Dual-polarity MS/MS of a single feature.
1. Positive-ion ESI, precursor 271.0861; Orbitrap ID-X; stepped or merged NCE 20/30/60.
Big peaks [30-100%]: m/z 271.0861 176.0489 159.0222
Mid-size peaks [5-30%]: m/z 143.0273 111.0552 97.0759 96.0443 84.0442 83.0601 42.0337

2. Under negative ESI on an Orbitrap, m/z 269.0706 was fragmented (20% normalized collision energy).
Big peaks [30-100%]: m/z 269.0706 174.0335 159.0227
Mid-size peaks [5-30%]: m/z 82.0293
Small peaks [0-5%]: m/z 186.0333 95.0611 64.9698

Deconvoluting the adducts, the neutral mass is 270.0788 from 271.0861 as [M+H]+, 270.0779 from 269.0706 as [M-H]-.
Proposed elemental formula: C10H14N4O3S. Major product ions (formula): from the [M+H]+ precursor, 176.0489 C5H10N3O2S+; 159.0222 C5H7N2O2S+; 96.0443 C5H6NO+; 83.0601 C4H7N2+; 42.0337 C2H4N+. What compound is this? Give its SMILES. Cc1nn(C)cc1S(=O)(=O)NCc1ocnc1C.
